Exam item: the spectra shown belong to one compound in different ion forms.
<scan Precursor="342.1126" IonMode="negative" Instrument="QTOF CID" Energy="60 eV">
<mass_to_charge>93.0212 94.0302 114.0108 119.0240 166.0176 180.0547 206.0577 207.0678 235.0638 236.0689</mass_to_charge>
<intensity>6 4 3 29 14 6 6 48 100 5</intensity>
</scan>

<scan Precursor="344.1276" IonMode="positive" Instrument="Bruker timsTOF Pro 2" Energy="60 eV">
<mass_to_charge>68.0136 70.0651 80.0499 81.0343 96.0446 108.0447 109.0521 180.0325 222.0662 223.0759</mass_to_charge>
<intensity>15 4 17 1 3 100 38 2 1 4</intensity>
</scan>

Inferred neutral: 343.1199 from 342.1126 as [M-H]-, 343.1203 from 344.1276 as [M+H]+
Assigned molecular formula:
C17H18ClN5O
Q: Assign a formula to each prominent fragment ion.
from the [M+H]+ precursor, 108.0447 C6H6NO+, 96.0446 C5H6NO+, 80.0499 C5H6N+, 70.0651 C4H8N+
What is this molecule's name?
5-chloro-4-methyl-2-({[4-(pyrrolidin-3-yloxy)pyridin-2-yl]methyl}amino)pyridine-3-carbonitrile
Structure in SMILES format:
Cc1c(Cl)cnc(NCc2cc(OC3CCNC3)ccn2)c1C#N
